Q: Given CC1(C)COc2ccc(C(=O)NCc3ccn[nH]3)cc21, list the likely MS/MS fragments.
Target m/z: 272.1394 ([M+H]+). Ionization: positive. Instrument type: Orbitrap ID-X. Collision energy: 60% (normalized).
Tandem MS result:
{"mz": [175.075, 133.028, 91.054, 132.057, 117.069, 119.085, 131.049, 55.018, 151.039, 107.049, 147.044, 165.091, 77.038, 103.054, 79.054], "intensity": [1.00, 0.31, 0.25, 0.10, 0.07, 0.07, 0.03, 0.03, 0.03, 0.03, 0.03, 0.03, 0.02, 0.02, 0.02]}
